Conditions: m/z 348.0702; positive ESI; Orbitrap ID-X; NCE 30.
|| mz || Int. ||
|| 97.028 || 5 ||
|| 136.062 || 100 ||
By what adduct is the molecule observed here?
[M+H]+
Monoisotopic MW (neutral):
347.0631
Composition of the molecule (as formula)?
C10H14N5O7P
Major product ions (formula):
136.062 C5H6N5+; 97.028 C5H5O2+
Diagnostic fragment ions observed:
136.062 = protonated adenine
Can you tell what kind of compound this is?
Purine nucleotides / Purine ribonucleotides
NPClassifier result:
Carbohydrates; Nucleosides
Top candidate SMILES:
Nc1ncnc2c1ncn2C1OC(COP(=O)(O)O)C(O)C1O
Library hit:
5'-adenylic acid
Reported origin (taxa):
Homo sapiens, Caenorhabditis elegans, Phaseolus vulgaris and others
